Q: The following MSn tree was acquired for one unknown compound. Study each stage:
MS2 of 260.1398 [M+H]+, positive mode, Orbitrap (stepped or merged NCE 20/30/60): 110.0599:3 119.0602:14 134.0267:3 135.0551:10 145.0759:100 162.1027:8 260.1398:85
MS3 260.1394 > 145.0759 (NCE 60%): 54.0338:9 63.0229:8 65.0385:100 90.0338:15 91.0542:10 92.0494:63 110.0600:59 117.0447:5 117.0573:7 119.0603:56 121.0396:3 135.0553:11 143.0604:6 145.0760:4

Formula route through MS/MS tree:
C14H18N3O2+ -(C5H9NO2)-> C9H9N2+
{"formula": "C14H17N3O2", "smiles": "Cc1cccc2nc(CNC(=O)C3CCOC3)cn12"}
